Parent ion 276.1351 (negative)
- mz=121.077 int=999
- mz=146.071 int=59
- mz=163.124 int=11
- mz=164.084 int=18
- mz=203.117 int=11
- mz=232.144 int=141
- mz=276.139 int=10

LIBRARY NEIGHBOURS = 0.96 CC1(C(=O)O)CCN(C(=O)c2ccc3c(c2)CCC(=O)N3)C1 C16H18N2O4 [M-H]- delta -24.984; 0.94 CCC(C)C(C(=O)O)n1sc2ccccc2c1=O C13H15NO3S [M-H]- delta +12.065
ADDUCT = [M-H]-
FORMULA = C14H19N3O3
FRAGMENTS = 232.144 C13H18N3O-, 146.071 C8H8N3-, 121.077 C7H9N2-
SMILES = Cc1nc(C)c(C(=O)N2CC(C)C(C(=O)O)C2)nc1C
INSTRUMENT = Bruker timsTOF Pro 2
COLLISION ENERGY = 40 eV
CCS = 174.6
